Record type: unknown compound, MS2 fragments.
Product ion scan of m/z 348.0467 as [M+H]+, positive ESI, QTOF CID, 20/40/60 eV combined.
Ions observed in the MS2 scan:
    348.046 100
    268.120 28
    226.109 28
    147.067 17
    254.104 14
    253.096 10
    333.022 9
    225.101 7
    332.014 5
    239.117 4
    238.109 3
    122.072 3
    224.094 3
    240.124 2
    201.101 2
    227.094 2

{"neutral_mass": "347.0382", "precursor_ion": "C14H15BrN5O+", "formula": "C14H14BrN5O", "groups": "methoxy; aniline nitrogen; benzene ring; pyrazole; pyrimidine; aryl bromide", "smiles": "COc1cc(Nc2nc(C)nc3c2cnn3C)ccc1Br", "name": "N-(4-bromo-3-methoxyphenyl)-1,6-dimethyl-1H-pyrazolo[3,4-d]pyrimidin-4-amine"}
